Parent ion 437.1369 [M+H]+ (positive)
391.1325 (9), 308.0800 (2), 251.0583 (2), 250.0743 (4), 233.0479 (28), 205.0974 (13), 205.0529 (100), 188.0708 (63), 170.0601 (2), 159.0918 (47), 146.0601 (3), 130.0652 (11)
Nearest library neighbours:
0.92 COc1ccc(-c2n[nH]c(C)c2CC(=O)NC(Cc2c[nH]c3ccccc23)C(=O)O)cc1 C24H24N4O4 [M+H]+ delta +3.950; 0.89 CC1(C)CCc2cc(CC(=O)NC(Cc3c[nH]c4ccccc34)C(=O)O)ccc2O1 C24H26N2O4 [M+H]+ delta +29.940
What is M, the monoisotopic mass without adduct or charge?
436.1302
Formula:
C23H21ClN4O3
Main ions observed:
391.1325 C22H20ClN4O+, 250.0743 C12H13ClN3O+, 233.0479 C12H10ClN2O+, 205.0974 C11H13N2O2+, 205.0529 C11H10ClN2+, 188.0708 C11H10NO2+, 159.0918 C10H11N2+, 130.0652 C9H8N+
Are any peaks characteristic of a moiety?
159.0918 = tryptophan immonium, 130.0652 = indolylmethyl (quinolinium)
Elucidated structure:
Cc1[nH]nc(-c2ccc(Cl)cc2)c1CC(=O)NC(Cc1c[nH]c2ccccc12)C(=O)O
Which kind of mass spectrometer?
Orbitrap ID-X
Which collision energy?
NCE 30%
